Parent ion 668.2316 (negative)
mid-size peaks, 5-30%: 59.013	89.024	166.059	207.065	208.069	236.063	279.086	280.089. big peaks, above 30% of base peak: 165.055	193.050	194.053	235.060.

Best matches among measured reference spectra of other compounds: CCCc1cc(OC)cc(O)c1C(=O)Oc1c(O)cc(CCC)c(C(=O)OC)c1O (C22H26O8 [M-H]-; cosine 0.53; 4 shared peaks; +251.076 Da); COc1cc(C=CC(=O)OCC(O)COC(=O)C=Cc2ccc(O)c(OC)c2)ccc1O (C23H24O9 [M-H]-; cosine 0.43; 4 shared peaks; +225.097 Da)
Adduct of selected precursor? [M]-
Provide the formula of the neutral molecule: C31H40O16
Can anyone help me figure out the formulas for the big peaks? 235.060 C12H11O5-; 193.050 C10H9O4-; 165.055 C9H9O3-
Identified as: Scropheanoside I
Elucidated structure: COc1ccc(C=CC(=O)OC2C(C)OC(OC3C=C(CO)C4C(OC5OC(CO)C(O)C(O)C5O)OC=CC34)C(O)C2O)cc1O
Instrument: Orbitrap ID-X
Which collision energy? NCE 30%
